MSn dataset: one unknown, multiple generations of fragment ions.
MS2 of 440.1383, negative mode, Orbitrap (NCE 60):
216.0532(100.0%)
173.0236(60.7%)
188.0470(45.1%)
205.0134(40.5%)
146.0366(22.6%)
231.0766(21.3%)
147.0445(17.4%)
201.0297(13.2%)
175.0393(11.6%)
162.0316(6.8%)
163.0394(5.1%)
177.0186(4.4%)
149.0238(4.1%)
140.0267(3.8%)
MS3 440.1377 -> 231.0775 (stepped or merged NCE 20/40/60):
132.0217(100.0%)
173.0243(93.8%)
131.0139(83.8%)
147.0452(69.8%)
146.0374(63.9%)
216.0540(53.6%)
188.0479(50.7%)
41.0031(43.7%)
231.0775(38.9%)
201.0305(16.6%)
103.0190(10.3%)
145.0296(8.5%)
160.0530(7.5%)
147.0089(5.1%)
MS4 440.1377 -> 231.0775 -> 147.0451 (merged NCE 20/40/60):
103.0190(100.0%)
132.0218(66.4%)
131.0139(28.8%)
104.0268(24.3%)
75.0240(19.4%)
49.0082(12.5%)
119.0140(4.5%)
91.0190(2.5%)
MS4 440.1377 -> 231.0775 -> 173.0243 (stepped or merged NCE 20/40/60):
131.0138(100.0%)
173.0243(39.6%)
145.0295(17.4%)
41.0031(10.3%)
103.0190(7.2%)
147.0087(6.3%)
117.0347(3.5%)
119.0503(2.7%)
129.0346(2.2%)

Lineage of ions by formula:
C23H23ClN3O4- -(C11H12ClNO)-> C12H11N2O3- -(C2H6N2)-> C10H5O3-
{"adduct": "[M-H]-", "formula": "C23H24ClN3O4", "smiles": "COc1ccc(-c2ccc(=O)n(CCCC(=O)Nc3cccc(Cl)c3C)n2)cc1OC"}
